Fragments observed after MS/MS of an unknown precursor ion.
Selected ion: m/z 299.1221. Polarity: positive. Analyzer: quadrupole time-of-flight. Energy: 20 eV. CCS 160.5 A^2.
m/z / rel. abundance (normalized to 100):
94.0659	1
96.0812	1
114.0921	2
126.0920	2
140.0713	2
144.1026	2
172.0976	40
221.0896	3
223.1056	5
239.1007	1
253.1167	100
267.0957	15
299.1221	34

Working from [M+H]+: M = 299.1221 - 1.0073 = 298.1148 Da.
Mass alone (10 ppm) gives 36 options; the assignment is C11H17F3N2O4, error +2.6 ppm, RDBE 3.
MS2 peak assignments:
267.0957 C10H14F3N2O3+, loss of methanol (CH4O)
253.1167 C10H16F3N2O2+, loss of formic acid (or H2O + CO) (CH2O2)
223.1056 C9H14F3N2O+, loss of C2H4O3
172.0976 C8H14NO3+, loss of C3H4F3NO
Cleavage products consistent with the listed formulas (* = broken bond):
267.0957 *CC1(C(=O)O)CCCN1CC(=O)NCC(F)(F)F
253.1167 *C1(COC)CCCN1CC(=O)NCC(F)(F)F
223.1056 *CC1(*)CCCN1CC(=O)NCC(F)(F)F
172.0976 *CN1CCCC1(COC)C(=O)O
Final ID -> C(OC)C1(C(=O)O)CCCN1CC(=O)NCC(F)(F)F | C11H17F3N2O4
